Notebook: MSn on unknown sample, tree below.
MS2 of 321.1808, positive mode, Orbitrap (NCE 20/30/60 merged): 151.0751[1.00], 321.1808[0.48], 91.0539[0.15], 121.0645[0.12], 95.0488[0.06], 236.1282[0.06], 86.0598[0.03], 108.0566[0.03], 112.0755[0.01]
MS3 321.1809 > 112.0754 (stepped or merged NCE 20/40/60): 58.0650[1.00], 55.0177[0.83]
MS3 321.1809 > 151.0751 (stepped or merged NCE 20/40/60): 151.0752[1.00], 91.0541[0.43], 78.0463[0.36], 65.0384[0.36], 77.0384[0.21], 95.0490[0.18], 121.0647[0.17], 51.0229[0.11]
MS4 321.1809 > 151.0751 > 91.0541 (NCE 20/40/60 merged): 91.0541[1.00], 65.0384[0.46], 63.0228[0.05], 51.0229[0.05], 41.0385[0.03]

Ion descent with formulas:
C17H25N2O4+ -(C11H15NO3)-> C6H10NO+
C17H25N2O4+ -(C8H14N2O2)-> C9H11O2+ -(C2H4O2)-> C7H7+
Q: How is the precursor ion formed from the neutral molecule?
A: [M+H]+
Q: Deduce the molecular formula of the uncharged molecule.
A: C17H24N2O4
Q: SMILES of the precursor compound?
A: COc1cc(CN2CCOC(C(=O)NC3CC3)C2)cc(OC)c1
